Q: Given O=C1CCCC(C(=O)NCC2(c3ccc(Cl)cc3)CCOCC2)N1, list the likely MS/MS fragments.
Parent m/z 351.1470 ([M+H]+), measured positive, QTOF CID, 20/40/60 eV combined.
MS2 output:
(70.065,0.08) "C4H8N+"
(98.060,0.85) "C5H8NO+"
(125.015,0.42) "C7H6Cl+"
(127.055,0.04) "C10H7+"
(128.062,0.07) "C10H8+"
(143.082,0.09) "C6H11N2O2+"
(156.094,0.05) "C12H12+"
(163.032,0.17) "C10H8Cl+"
(191.063,0.07) "C12H12Cl+"
(226.100,0.17) "C12H17ClNO+"
(351.147,1.00) "C18H24ClN2O3+"
